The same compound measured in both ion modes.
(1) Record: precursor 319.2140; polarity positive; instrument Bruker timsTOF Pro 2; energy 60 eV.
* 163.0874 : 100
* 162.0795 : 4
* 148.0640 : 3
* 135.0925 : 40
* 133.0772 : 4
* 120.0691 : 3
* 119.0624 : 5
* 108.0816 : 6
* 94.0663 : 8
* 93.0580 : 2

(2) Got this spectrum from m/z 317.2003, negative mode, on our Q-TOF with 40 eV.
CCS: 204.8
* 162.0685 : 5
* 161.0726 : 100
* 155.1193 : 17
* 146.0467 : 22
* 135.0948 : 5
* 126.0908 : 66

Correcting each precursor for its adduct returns 318.2067 from 319.2140 as [M+H]+; 318.2076 from 317.2003 as [M-H]-.
Which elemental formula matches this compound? C17H26N4O2. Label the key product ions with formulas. from the [M-H]- precursor, 162.0685 C8H8N3O-; 161.0726 C9H9N2O-; 155.1193 C8H15N2O-; 135.0948 C8H11N2-. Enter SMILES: Cc1cc(C)c(NC(=O)N2CCNC(=O)C2CC(C)C)c(C)n1.
